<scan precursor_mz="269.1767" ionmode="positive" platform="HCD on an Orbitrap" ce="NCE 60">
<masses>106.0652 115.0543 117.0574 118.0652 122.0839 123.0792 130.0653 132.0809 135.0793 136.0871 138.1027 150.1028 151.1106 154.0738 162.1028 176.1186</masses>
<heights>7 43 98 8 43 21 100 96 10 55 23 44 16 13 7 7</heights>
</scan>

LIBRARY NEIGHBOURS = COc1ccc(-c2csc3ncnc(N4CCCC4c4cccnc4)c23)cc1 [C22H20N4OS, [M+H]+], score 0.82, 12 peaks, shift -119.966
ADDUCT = [M+H]+
FORMULA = C16H20N4
FRAGMENTS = 150.1028 C8H12N3+; 138.1027 C7H12N3+; 136.0871 C7H10N3+; 132.0809 C9H10N+; 130.0653 C9H8N+; 122.0839 C7H10N2+; 117.0574 C8H7N+; 115.0543 C9H7+
SMILES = CC(C)c1cc(N2CCCC2c2cccnc2)ncn1
